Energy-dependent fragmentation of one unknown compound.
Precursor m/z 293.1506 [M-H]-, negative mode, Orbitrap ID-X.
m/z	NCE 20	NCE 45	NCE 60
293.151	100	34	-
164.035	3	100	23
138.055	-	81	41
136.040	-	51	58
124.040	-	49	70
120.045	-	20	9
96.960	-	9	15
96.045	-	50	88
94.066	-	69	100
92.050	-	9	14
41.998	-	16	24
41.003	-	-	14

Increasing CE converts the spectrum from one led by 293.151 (C15H21N2O4-) to one led by 94.066 (C6H8N-).
Question: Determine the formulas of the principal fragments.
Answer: 164.035 C8H6NO3-, 138.055 C7H8NO2-, 136.040 C7H6NO2-, 124.040 C6H6NO2-, 120.045 C7H6NO-, 96.045 C5H6NO-, 94.066 C6H8N-, 92.050 C6H6N-
Question: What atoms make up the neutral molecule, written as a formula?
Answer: C15H22N2O4
Question: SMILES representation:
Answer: CCC1(NC(=O)Cn2c(C)cc(O)cc2=O)CCOCC1
Question: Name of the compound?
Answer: N-(4-ethyloxan-4-yl)-2-(4-hydroxy-6-methyl-2-oxo-1,2-dihydropyridin-1-yl)acetamide
